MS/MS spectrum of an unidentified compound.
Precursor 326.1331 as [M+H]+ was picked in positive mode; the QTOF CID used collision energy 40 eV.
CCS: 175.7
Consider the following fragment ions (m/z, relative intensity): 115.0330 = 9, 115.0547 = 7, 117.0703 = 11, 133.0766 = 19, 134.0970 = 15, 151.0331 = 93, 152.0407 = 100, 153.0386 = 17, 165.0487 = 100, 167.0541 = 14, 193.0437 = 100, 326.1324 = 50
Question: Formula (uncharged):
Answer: C18H19N3OS
Question: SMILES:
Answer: C(=O)(CCc1csc2nc(C)cn12)NCC1Cc2ccccc21
Question: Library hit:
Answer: N-({bicyclo[4.2.0]octa-1,3,5-trien-7-yl}methyl)-3-{6-methylimidazo[2,1-b][1,3]thiazol-3-yl}propanamide
